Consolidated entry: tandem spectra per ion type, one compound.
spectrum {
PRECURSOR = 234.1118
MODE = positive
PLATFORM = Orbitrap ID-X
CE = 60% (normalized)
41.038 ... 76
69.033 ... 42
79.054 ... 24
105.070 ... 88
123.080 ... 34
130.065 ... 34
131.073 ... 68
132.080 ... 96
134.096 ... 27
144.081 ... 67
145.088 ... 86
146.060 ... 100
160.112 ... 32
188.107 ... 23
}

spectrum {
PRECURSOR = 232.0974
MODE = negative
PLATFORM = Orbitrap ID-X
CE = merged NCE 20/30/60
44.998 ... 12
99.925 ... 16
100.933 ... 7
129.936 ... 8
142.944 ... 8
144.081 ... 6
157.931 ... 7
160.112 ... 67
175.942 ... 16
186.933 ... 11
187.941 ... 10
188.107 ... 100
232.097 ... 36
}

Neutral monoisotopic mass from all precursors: 233.1045 from 234.1118 as [M+H]+, 233.1047 from 232.0974 as [M-H]-.
Based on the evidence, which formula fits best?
C13H15NO3
Main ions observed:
from the [M-H]- precursor, 188.107 C12H14NO-, 160.112 C11H14N-, 144.081 C10H10N-, 44.998 CHO2-
Translate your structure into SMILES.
N1(c2ccc(C)c(C)c2)CCC(C(=O)O)C1=O
